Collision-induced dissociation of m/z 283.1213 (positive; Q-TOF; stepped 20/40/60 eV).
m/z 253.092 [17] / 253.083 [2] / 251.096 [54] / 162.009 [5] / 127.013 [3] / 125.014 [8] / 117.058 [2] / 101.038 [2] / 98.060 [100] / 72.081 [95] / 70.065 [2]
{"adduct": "[M+H]+", "formula": "C14H19ClN2O2", "fragments": "251.096 C13H16ClN2O+; 98.060 C5H8NO+; 72.081 C4H10N+", "groups": "methoxy; urea; benzene ring; aryl chloride", "name": "1-[2-(4-chlorophenyl)-2-methoxyethyl]-3-cyclopropyl-3-methylurea", "smiles": "COC(CNC(=O)N(C)C1CC1)c1ccc(Cl)cc1"}
